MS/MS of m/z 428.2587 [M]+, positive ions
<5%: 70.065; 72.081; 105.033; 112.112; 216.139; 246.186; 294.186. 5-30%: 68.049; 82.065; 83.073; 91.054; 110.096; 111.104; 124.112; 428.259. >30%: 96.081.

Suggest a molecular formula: C29H34NO2+. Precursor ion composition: C29H34NO2+. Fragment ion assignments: 124.112 C8H14N+; 111.104 C7H13N+; 110.096 C7H12N+; 91.054 C7H7+. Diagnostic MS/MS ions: 91.054 = benzyl/tropylium. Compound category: Benzenoids > Benzene and substituted derivatives > Diphenylmethanes. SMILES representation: C12(C(O)(c3ccccc3)c3ccccc3)CC[N+](CCOCc3ccccc3)(CC1)CC2. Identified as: Umeclidinium. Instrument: Orbitrap ID-X. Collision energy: NCE 20/60 merged.
